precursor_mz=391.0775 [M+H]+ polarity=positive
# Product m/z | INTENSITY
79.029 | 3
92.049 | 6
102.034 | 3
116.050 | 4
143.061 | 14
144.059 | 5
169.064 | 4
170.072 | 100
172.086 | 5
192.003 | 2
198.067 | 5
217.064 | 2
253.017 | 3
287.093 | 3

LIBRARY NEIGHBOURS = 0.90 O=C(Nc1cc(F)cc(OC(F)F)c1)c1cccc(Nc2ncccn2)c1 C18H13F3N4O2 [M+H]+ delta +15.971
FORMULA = C18H13ClF2N4O2
GROUPS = amide; aniline nitrogen; benzene ring; pyrimidine; aryl chloride
SMILES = O=C(Nc1ccc(Cl)c(OC(F)F)c1)c1cccc(Nc2ncccn2)c1
INSTRUMENT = Bruker timsTOF Pro 2
COLLISION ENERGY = 60 eV
CCS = 181.7
